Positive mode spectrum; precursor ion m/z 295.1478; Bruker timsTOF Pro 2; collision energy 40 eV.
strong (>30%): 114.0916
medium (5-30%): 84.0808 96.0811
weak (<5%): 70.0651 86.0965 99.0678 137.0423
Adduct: [M+H]+
Candidate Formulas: C15H22N2O2S (+1.1 ppm), C20H19FO (-5.0 ppm), C12H21ClF2N4 (-6.0 ppm), C17H23ClO2 (+6.3 ppm), C15H19FN2O3 (+8.7 ppm); 25 CHNOPSFCl formulas within 10 ppm
Formula: C15H22N2O2S
Smiles: CC1CN(CC(=O)N2CCCC2c2cccs2)CCO1
Name: 2-(2-methylmorpholin-4-yl)-1-[2-(thiophen-2-yl)pyrrolidin-1-yl]ethan-1-one
